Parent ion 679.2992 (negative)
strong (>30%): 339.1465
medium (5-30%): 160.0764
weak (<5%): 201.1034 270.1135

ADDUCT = [2M-H]-
FORMULA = C18H20N4O3
PRECURSOR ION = C36H39N8O6-
FRAGMENTS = 339.1465 C18H19N4O3-; 160.0764 C10H10NO-
SMILES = O=C(NC1CC(C(=O)O)CC1n1ccnn1)c1ccc2c(c1)CCC2
INSTRUMENT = Bruker timsTOF Pro 2
COLLISION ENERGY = stepped 20/40/60 eV
CCS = 250.5
